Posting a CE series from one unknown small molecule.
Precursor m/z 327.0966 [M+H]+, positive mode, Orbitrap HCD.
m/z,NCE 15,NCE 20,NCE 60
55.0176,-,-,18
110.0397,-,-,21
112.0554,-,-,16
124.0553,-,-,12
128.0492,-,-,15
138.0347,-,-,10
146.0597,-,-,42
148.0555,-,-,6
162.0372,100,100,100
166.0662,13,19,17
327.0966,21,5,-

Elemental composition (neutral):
C18H15FN2OS
Assigned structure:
O=C(CCSc1ccc2ccccc2n1)Nc1ccc(F)cc1
